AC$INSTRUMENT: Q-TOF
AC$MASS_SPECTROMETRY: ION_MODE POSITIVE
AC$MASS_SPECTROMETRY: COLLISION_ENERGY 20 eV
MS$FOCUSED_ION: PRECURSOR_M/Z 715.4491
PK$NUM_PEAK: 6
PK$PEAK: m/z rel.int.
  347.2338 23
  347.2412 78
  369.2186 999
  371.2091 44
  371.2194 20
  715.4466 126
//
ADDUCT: [2M+Na]+
FORMULA: C17H34N2O3S
